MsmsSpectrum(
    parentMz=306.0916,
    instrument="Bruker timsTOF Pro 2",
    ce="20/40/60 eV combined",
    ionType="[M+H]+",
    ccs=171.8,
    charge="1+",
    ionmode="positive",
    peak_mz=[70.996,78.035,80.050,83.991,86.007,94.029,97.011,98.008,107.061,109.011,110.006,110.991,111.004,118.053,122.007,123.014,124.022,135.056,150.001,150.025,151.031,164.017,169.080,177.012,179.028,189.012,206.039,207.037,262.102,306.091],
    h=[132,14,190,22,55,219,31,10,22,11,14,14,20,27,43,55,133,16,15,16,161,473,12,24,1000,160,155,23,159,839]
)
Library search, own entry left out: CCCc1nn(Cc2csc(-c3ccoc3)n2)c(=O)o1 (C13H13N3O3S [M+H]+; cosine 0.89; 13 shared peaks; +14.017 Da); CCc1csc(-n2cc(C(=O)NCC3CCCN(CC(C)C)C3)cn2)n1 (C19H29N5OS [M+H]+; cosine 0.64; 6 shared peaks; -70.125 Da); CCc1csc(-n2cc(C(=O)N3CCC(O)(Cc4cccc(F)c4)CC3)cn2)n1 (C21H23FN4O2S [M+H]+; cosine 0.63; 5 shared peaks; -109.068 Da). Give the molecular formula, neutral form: C14H15N3O3S. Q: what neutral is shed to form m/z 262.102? CO2. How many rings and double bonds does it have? 9. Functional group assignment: furan; thiazole. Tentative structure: CC(C)(C)c1nn(Cc2csc(-c3ccoc3)n2)c(=O)o1. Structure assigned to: 5-tert-butyl-3-{[2-(furan-3-yl)-1,3-thiazol-4-yl]methyl}-2,3-dihydro-1,3,4-oxadiazol-2-one.
